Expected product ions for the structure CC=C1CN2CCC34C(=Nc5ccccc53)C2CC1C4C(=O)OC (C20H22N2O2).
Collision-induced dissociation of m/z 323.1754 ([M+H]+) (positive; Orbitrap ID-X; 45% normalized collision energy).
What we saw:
323.1757 100 C20H23N2O2+
220.1121 44 C16H14N+
234.1275 36 C17H16N+
263.1541 36 C18H19N2+
156.0804 30 C11H10N+
194.0599 25
294.1492 22 C19H20NO2+
291.1495 20 C19H19N2O+
246.1280 16 C18H16N+
169.0757 16 C11H9N2+
183.0916 15 C12H11N2+
168.0809 15 C12H10N+
167.0727 15 C12H9N+
248.1062 14 C17H14NO+
182.0833 13 C12H10N2+
122.0960 12 C8H12N+
